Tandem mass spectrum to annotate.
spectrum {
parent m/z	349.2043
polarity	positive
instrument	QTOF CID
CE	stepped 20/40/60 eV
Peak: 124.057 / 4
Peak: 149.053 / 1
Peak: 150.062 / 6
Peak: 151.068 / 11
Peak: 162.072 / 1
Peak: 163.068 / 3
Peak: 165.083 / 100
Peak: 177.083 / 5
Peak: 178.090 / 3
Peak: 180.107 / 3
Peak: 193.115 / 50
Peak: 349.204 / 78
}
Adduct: [M+H]+
Formula: C18H25FN4O2
Name: 2-(8-fluoro-5-methyl-2,3,4,5-tetrahydro-1H-1,5-benzodiazepin-1-yl)-N-(2-oxoazepan-3-yl)acetamide
Smiles: CN1CCCN(CC(=O)NC2CCCCNC2=O)c2cc(F)ccc21
